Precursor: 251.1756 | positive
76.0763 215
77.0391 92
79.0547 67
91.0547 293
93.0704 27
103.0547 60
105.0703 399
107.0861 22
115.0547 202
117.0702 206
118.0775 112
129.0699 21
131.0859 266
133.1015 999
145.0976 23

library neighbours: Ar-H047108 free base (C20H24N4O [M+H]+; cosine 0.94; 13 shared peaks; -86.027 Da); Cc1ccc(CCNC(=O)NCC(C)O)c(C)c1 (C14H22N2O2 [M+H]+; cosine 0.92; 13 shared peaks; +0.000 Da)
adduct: [M+H]+
candidate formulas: C14H22N2O2 (+0.8 ppm), C7H22N8S (-2.0 ppm), C11H23FN2O3 (-3.8 ppm), C13H27ClO2 (-6.5 ppm), C7H19FN8O (+6.9 ppm); 7 CHNOPSFCl formulas within 10 ppm
formula: C14H22N2O2
fragments: 133.1015 C10H13+; 105.0703 C8H9+; 91.0547 C7H7+
diagnostic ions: 91.0547 = benzyl/tropylium, 77.0391 = phenyl
smiles: CC(O)CNC(=O)NC(C)c1c(C)cccc1C
instrument: Bruker timsTOF Pro 2
collision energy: stepped 20/40/60 eV
ccs: 156.7
